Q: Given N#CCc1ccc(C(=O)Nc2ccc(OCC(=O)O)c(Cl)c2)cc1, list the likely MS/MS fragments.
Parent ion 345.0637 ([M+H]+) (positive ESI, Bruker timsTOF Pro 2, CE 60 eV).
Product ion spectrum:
<pre>
116.0500;100
89.0392;39
144.0448;31
144.0561;5
142.0063;2
</pre>
CCS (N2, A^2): 190.2
